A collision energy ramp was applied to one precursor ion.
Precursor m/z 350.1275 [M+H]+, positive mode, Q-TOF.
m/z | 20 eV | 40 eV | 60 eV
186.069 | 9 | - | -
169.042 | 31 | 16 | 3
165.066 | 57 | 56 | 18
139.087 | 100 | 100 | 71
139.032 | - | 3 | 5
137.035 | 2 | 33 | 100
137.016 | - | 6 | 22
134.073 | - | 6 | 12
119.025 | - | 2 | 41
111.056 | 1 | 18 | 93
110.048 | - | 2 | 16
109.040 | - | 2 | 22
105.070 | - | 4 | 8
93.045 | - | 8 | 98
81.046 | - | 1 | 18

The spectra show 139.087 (C7H11N2O+) as the strongest signal at low energy, with 137.035 (C6H5N2O2+) taking its place at high energy.
fragments	169.042 C9H10ClO+; 165.066 C8H9N2O2+; 139.087 C7H11N2O+; 137.035 C6H5N2O2+; 137.016 C8H6Cl+; 119.025 C6H3N2O+; 111.056 C5H7N2O+; 109.040 C5H5N2O+
formula	C17H20ClN3O3
smiles	C(COC)(NC(=O)Nc1cccn(CC)c1=O)c1ccc(Cl)cc1
